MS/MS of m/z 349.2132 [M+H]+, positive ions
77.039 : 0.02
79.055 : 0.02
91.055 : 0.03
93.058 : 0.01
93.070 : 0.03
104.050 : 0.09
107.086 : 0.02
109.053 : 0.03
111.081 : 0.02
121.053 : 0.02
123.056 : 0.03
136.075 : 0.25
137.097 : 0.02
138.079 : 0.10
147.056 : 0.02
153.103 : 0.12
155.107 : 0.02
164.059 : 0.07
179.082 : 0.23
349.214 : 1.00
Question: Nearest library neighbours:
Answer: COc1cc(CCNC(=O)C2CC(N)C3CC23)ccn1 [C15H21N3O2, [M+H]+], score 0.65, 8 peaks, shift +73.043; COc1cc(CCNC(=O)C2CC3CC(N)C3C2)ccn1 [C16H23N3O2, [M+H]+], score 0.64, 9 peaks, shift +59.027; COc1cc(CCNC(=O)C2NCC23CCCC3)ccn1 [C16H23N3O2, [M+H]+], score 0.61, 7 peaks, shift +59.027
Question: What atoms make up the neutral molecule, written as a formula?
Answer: C19H28N2O4
Question: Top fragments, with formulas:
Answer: 179.082 C9H11N2O2+, 153.103 C8H13N2O+, 138.079 C7H10N2O+, 136.075 C8H10NO+, 104.050 C7H6N+
Question: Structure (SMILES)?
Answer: CCc1nc(OC)ccc1NC(=O)CC1CCC2(CCOCC2)CO1
Question: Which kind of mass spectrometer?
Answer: Bruker timsTOF Pro 2
Question: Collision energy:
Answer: 20/40/60 eV combined
Question: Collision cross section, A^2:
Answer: 188.6
